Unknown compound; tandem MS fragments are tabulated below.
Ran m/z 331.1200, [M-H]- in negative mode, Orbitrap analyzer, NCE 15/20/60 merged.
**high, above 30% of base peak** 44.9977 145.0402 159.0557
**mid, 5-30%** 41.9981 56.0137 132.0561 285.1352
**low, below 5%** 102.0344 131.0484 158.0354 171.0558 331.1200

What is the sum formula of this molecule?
C19H16N4O2
Candidate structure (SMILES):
CC(Cc1nc(-c2ccccc2)no1)NC(=O)c1cccc(C#N)c1
